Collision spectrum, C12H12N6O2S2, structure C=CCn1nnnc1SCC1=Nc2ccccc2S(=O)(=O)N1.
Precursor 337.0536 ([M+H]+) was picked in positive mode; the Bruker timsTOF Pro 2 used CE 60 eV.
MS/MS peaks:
strong (>30%): 92.050 96.004 117.058 119.061
medium (5-30%): 77.039 80.050 90.035 90.047 102.035 108.045 109.011 110.006 118.056 120.045 122.006 123.015 131.061 136.023 138.002 153.978
Collision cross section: 172.1
